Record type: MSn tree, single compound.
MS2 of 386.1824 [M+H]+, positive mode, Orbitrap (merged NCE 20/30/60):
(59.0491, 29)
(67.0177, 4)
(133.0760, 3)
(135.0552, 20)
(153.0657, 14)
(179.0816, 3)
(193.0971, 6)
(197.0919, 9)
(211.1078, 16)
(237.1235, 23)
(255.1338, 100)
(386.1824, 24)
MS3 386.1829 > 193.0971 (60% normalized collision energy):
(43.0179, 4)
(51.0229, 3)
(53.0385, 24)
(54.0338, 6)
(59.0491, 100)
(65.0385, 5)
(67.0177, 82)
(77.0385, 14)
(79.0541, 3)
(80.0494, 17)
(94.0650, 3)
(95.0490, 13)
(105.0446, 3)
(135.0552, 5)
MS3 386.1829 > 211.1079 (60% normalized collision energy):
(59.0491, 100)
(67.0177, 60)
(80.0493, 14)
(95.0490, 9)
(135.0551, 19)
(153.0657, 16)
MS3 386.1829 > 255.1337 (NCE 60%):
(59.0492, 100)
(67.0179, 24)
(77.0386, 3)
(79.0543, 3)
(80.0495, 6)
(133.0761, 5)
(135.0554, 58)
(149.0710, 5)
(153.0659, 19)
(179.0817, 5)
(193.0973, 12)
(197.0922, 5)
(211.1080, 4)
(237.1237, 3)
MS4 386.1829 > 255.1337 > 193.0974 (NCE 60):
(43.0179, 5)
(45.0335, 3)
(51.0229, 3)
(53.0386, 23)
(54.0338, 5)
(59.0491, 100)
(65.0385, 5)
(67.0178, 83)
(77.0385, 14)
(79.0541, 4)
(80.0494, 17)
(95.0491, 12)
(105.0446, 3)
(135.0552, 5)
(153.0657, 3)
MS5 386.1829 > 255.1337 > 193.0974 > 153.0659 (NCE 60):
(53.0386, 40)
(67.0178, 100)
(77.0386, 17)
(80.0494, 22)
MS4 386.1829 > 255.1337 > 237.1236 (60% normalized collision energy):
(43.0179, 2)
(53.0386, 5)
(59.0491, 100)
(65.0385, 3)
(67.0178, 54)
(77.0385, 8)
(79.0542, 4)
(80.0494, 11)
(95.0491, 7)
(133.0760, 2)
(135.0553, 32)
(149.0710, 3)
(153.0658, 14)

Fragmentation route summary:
C19H24N5O4+ -(C9H11N3O2)-> C10H13N2O2+
C19H24N5O4+ -(C9H9N3O)-> C10H15N2O3+
Composition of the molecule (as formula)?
C19H23N5O4
Structure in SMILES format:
COCCn1nc(C(=O)N2CC(=O)Nc3cnccc32)c2c1C(C)OC(C)C2
